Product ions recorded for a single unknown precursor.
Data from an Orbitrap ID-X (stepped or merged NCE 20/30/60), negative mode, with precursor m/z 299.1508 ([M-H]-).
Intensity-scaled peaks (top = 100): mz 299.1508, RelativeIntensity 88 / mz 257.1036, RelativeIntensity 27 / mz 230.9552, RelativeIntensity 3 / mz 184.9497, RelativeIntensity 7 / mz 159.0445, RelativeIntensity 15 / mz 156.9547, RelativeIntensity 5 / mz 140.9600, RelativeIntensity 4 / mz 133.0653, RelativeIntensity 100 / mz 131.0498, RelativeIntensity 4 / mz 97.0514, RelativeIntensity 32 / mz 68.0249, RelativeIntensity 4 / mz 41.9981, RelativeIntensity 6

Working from [M-H]-: M = 299.1508 + 1.0073 = 300.1581 Da.
Accurate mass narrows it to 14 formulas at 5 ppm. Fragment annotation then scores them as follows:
C16H28OS2 -0.3 ppm, 62%
C16H20N4O2 -1.8 ppm, 91%
C15H24O6 +2.6 ppm, 62%
C9H17FN10O +3.3 ppm, 91%
Candidate C16H20N4O2 preferred (-1.8 ppm, RDBE 9); candidates such as C9H17FN10O achieve the same coverage only with more heteroatom kinds.
Main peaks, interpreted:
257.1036 C13H13N4O2-, loss of propene (C3H6)
159.0445 C10H7O2-, loss of C6H12N4
133.0653 C9H9O-, loss of C7H10N4O
97.0514 C3H5N4-, loss of C13H14O2
41.9981 CNO-, loss of C15H19N3O; cyanate
Assign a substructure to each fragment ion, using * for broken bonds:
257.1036 *n1cnnc1CNC(=O)C1CCOc2ccccc21
159.0445 *C(=O)C1CCOc2ccccc21
133.0653 *C1CCOc2ccccc21
97.0514 *NCc1nncn1*
Assigned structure CC(C)n1cnnc1CNC(=O)C1CCOc2ccccc21; molecular formula C16H20N4O2.
